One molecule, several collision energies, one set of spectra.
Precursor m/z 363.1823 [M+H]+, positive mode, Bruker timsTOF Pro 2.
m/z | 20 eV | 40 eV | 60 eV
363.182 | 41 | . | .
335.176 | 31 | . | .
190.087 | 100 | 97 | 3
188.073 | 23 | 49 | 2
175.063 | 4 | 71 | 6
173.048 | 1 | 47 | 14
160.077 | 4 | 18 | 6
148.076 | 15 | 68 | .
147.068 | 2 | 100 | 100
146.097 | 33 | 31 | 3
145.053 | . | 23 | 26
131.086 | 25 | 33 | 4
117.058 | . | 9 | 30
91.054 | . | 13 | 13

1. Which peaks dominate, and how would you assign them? 160.077 C10H10NO+; 148.076 C9H10NO+; 147.068 C7H7N4+; 146.097 C10H12N+; 145.053 C7H5N4+; 131.086 C10H11+; 117.058 C8H7N+; 91.054 C7H7+
2. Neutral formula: C21H22N4O2
3. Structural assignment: c1ccc2c(c1)CN(C(=O)c1nnn(-c3ccc(OC)cc3)c1C)C(C)C2
